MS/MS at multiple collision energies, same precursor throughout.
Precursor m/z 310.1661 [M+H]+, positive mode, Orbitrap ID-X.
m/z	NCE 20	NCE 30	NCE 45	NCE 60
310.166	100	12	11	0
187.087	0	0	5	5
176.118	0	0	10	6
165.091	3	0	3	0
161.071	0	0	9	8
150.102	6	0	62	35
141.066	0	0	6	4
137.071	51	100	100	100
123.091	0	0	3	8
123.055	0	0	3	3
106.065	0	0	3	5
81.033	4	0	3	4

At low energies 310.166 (C17H20N5O+) dominates the spectrum; 137.071 (C7H9N2O+) does so at high energies.
{"formula": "C17H19N5O", "smiles": "c12ccccc1ncn2C1CN(C(=O)c2c(C)nn(C)c2C)C1"}
